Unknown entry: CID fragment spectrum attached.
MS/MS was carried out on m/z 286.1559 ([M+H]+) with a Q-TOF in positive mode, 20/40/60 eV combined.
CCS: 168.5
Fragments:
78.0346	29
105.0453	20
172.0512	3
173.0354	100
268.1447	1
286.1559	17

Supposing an [M+H]+ ion, M works out to 286.1559 - 1.0073 = 285.1486 Da.
Formula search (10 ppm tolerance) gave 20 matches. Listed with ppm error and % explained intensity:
C13H20FN3O3 -0.9 ppm, 100%
C14H24NO3P -2.7 ppm, 100%
C16H19N3O2 +3.1 ppm, 100%
No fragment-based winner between C16H19N3O2 and C13H20FN3O3; C16H19N3O2 is assigned (+3.1 ppm, RDBE 9).
Peak-by-peak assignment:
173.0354 C9H5N2O2+, loss of C7H15N
172.0512 C9H6N3O+, loss of C7H14O
78.0346 C5H4N+, loss of C11H16N2O2
For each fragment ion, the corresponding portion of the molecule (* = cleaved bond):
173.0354 *C(=O)c1cnc2ccccn2c1=O
Here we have N-(cyclohexylmethyl)-4-oxo-4H-pyrido[1,2-a]pyrimidine-3-carboxamide, C16H19N3O2, whose SMILES is O=C(NCC1CCCCC1)c1cnc2ccccn2c1=O.
